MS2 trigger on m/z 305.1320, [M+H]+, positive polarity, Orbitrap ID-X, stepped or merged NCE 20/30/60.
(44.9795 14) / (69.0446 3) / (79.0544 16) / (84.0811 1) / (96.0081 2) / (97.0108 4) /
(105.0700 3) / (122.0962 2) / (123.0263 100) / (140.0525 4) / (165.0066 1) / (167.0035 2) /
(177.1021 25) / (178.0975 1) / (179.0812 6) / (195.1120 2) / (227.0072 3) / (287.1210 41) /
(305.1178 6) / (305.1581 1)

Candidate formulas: C10H19F3N2O5 (+0.4 ppm), C16H20N2O2S (+0.6 ppm), C12H23ClF2O4 (-1.9 ppm), C11H20F4N2OS (+4.9 ppm); 22 CHNOPSFCl formulas within 5 ppm
Which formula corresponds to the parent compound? C16H20N2O2S
What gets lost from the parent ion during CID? H2O (water) to 287.1210
Structure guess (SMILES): O=C(NCCc1ccccc1)NCCC(O)c1ccsc1
